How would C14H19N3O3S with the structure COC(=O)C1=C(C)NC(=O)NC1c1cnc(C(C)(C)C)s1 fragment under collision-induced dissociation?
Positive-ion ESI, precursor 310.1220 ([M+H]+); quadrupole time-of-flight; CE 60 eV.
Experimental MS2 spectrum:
strong (>30%): 86.006 [C3H4NS+] 112.022 127.045 [C6H9NS+]
medium (5-30%): 94.029 [C5H4NO+] 119.024 [C6H3N2O+] 126.038 [C6H8NS+] 137.035 [C6H5N2O2+] 142.069 [C7H12NS+]
weak (<5%): 96.009 [C4H2NO2+] 110.024 [C5H4NO2+]
